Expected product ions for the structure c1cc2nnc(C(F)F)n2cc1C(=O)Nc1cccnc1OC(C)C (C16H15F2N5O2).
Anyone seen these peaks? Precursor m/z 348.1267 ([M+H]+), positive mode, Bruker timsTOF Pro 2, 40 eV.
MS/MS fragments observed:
119.0242	11	C6H3N2O+
121.0400	7	C6H5N2O+
137.0348	20	C6H5N2O2+
150.0465	12	C7H5FN3+
168.0376	10	C7H4F2N3+
169.0449	22
170.0527	64	C7H6F2N3+
186.0480	13
196.0322	100	C8H4F2N3O+
278.0852	7	C12H10F2N5O+
288.0694	46	C13H8F2N5O+
306.0798	100	C13H10F2N5O2+
CCS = 183.6
